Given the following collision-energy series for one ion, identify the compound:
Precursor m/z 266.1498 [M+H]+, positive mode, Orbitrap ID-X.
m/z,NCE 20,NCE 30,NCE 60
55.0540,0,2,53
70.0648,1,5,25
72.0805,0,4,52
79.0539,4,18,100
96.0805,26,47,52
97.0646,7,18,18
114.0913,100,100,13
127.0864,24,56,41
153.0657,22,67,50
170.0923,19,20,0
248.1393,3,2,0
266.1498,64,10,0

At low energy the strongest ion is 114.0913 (C6H12NO+), but at high energy 79.0539 (C6H7+) outgrows it.
formula: C13H19N3O3
smiles: CC(C)c1cc(NC(=O)NC2CC3CCC2O3)no1
